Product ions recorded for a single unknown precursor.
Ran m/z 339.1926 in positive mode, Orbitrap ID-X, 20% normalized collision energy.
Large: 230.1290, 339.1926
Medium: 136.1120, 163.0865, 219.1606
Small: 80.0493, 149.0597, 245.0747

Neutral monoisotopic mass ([M+H]+): 339.1926 - 1.0073 = 338.1853 Da
Of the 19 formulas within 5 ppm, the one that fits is C18H22N6O (-0.5 ppm, RDBE 11).
So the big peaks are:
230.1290 C13H16N3O+, loss of C5H7N3
219.1606 C12H19N4+, loss of C6H4N2O
163.0865 C9H11N2O+, loss of C9H12N4
136.1120 C9H14N+, loss of C9H9N5O
80.0493 C5H6N+, loss of C13H17N5O
Cleaved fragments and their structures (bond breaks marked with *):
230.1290 *CN1CCCC(COc2cc(C#N)ccn2)C1
219.1606 *CC1CCCN(Cc2nnc3n2CCC3)C1
ID: N1(Cc2nnc3n2CCC3)CCCC(COc2cc(C#N)ccn2)C1  FORMULA: C18H22N6O
